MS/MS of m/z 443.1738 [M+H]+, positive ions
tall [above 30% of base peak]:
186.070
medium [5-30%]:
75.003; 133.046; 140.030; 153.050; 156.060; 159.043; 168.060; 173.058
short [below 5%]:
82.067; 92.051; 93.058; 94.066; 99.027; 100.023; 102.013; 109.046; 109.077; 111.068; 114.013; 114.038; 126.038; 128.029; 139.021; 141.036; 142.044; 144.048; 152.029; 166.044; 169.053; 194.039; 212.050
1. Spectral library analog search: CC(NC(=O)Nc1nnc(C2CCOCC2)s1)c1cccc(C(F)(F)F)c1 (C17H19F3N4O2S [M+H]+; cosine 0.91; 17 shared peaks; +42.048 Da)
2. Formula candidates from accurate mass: C20H25F3N4O2S (+3.4 ppm), C15H20F2N10O4 (+6.4 ppm), C19H33Cl2FN2O2S (+9.4 ppm), C19H30N4O4S2 (-9.8 ppm); 222 CHNOPSFCl formulas within 10 ppm
3. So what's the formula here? C20H25F3N4O2S
4. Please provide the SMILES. CC(C)CC(NC(=O)Nc1nnc(C2CCOCC2)s1)c1cccc(C(F)(F)F)c1
5. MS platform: Bruker timsTOF Pro 2
6. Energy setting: 60 eV
7. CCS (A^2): 209.5
